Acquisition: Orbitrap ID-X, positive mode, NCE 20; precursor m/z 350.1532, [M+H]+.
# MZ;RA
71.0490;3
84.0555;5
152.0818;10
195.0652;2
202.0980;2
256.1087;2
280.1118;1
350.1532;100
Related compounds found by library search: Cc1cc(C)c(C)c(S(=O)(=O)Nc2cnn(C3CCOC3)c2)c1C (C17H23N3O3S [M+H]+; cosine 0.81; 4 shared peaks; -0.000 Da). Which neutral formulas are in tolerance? C17H23N3O3S (-0.3 ppm), C15H25F2N3S2 (+0.4 ppm), C13H26ClF2NO5 (-2.4 ppm), C14H24FN3O4S (-3.5 ppm); 33 CHNOPSFCl formulas within 5 ppm. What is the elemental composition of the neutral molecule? C17H23N3O3S. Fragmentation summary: 152.0818 C7H10N3O+, 84.0555 C3H6N3+. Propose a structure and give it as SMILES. CC(C)(C)c1ccc(S(=O)(=O)Nc2cnn(C3CCOC3)c2)cc1.
